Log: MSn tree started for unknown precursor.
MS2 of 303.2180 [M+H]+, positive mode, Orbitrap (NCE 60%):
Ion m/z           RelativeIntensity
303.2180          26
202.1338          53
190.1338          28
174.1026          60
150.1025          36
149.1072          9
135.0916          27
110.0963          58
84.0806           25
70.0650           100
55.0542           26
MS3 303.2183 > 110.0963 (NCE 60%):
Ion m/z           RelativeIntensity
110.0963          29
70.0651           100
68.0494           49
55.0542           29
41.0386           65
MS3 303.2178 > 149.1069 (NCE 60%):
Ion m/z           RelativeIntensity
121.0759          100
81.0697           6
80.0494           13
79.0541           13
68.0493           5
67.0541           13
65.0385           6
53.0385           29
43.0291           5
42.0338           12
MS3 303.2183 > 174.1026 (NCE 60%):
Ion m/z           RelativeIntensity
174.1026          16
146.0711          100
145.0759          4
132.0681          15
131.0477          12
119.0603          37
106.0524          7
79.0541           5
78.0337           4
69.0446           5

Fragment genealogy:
C17H27N4O+ -(C10H15N3O)-> C7H12N+
C17H27N4O+ -(C8H14N2O)-> C9H13N2+
C17H27N4O+ -(C7H15NO)-> C10H12N3+
Q: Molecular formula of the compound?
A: C17H26N4O
Q: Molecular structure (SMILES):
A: c1nc2c(c(NC3CCN(C4CCOCC4)C3)n1)CCCC2
Q: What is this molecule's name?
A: N-[1-(oxan-4-yl)pyrrolidin-3-yl]-5,6,7,8-tetrahydroquinazolin-4-amine
